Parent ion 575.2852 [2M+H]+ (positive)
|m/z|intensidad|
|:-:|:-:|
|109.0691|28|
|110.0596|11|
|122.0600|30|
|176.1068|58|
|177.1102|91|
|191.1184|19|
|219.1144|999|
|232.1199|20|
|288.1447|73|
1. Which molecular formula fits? C14H17N5O2
2. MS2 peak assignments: 288.1447 C14H18N5O2+, 219.1144 C12H15N2O2+, 176.1068 C11H14NO+
3. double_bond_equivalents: 9
4. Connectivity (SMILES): NC12CCC1CN(C(=O)c1ccc(Cn3ccnn3)o1)C2
5. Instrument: Bruker timsTOF Pro 2
6. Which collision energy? 40 eV
7. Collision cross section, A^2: 224.6
